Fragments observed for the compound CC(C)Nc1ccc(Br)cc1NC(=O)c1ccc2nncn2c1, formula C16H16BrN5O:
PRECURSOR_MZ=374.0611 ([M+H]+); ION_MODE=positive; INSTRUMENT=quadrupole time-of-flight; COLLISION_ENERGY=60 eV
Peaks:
Tall, above 30% of base peak: 119.0248,146.0358 [C7H4N3O+]
Medium, 5-30%: 91.0302,118.0406 [C6H4N3+],119.0486,181.0632,208.0744,235.0857,314.0036 [C13H9BrN5+]
Short, below 5%: 169.9600 [C6H5BrN+],213.0024 [C8H10BrN2+],259.9812
Collision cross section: 185.9
